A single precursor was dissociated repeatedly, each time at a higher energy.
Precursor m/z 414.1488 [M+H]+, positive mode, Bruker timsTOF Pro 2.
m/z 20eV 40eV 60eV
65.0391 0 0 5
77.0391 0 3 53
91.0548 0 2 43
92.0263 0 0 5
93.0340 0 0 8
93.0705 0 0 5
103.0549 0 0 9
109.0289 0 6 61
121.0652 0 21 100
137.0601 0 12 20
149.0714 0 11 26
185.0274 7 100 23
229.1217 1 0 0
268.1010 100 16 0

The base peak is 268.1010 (C13H18NO3S+) when the collision energy is low and 121.0652 (C8H9O+) when it is high.
formula: C21H23N3O4S
smiles: CCOc1ccc(S(=O)(=O)N2CCCCC2c2nc(-c3ccccc3)no2)cc1
name: 1-(4-ethoxybenzenesulfonyl)-2-(3-phenyl-1,2,4-oxadiazol-5-yl)piperidine
